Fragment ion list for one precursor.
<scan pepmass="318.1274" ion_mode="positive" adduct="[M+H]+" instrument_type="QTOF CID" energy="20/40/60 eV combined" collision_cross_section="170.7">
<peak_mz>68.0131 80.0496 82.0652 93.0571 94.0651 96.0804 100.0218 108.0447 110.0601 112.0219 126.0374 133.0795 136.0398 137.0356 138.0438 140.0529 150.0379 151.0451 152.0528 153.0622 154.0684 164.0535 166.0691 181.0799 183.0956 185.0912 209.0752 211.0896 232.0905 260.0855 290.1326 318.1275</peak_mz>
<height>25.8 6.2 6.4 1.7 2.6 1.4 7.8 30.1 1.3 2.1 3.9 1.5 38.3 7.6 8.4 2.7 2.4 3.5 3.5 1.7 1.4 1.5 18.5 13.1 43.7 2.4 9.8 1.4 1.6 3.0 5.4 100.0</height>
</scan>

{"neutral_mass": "317.1198", "formula": "C16H19N3O2S", "groups": "amide; piperidine; thiazole", "smiles": "Cc1csc(C2CCN(C(=O)c3conc3C3CC3)CC2)n1", "name": "1-(3-cyclopropyl-1,2-oxazole-4-carbonyl)-4-(4-methyl-1,3-thiazol-2-yl)piperidine"}
